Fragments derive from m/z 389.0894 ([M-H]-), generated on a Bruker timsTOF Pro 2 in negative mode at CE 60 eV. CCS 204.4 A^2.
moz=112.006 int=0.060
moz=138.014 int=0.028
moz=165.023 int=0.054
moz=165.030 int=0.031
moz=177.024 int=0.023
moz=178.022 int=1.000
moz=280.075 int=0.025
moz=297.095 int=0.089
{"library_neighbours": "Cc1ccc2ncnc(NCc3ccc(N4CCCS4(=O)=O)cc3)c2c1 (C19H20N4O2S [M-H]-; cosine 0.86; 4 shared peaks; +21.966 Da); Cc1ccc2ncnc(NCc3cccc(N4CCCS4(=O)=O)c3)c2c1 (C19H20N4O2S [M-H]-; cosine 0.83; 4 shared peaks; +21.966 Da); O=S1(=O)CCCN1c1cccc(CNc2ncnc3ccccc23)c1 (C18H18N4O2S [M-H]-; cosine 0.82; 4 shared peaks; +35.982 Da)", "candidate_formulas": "C18H16F2N4O2S (+1.2 ppm), C13H11F5N8O (-2.4 ppm), C16H15F5N4S (+7.5 ppm); 179 CHNOPSFCl formulas within 10 ppm", "formula": "C18H16F2N4O2S", "fragments": "297.095 C16H11F2N4-; 178.022 C8H2F2N3-", "smiles": "O=S1(=O)CCCN1c1ccc(CNc2ncnc3cc(F)c(F)cc23)cc1"}
